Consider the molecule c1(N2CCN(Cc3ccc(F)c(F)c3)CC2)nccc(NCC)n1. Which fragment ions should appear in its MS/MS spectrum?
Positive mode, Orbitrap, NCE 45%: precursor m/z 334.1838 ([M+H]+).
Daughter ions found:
127.0353:10 C7H5F2+; 137.0822:4 C6H9N4+; 139.0978:10 C6H11N4+; 163.0979:2 C8H11N4+; 165.1136:100 C8H13N4+; 191.1293:9 C10H15N4+
